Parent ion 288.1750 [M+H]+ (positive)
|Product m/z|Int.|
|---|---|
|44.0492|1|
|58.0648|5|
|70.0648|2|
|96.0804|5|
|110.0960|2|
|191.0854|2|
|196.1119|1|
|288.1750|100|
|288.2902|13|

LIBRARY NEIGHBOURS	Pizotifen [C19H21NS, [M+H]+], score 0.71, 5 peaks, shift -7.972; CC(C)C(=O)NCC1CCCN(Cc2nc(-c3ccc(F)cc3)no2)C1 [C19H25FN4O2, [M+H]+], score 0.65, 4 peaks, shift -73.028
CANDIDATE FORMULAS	C21H21N (+1.1 ppm), C18H22FNO (-2.9 ppm), C13H25N3O2S (+3.4 ppm); 7 CHNOPSFCl formulas within 5 ppm
FORMULA	C21H21N
SMILES	CN1CCC(=C2c3ccccc3C=Cc3ccccc32)CC1
NAME	Cyproheptadine
INSTRUMENT	Orbitrap ID-X
COLLISION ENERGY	NCE 20
